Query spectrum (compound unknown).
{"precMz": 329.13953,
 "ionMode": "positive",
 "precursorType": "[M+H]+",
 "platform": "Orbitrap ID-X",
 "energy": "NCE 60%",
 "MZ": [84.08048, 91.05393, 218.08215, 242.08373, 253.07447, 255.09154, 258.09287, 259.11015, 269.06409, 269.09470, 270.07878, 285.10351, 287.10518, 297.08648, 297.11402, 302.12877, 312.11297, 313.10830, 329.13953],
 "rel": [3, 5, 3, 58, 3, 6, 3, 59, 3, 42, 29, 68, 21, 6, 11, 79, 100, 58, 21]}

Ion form [M+H]+; neutral M computed as 329.13953 - 1.0073 = 328.1323.
5 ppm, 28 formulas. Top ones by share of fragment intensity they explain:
C12H17F5N4O 0.0 ppm, 83%
C20H16N4O -0.5 ppm, 84%
C10H14F2N10O +0.7 ppm, 83%
C9H21FN6O4S -2.0 ppm, 84%
Tied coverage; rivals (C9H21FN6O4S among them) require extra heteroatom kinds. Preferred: C20H16N4O, -0.5 ppm, RDBE 15.
Which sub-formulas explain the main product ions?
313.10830 C19H13N4O+, loss of CH4
312.11297 C20H14N3O+, loss of ammonia (H3N)
297.11402 C19H13N4+, loss of methanol (CH4O)
91.05393 C7H7+, loss of C13H10N4O
Substructure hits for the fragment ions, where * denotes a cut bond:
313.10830 *Oc1cccc(-c2cc(-c3ccccc3)nc3ncnc(N)c23)c1
312.11297 *c1ncnc2nc(-c3ccccc3)cc(-c3cccc(OC)c3)c12
297.11402 *c1cccc(-c2cc(-c3ccccc3)nc3ncnc(N)c23)c1
Annotation: COc1cccc(-c2cc(-c3ccccc3)nc3ncnc(N)c23)c1, C20H16N4O
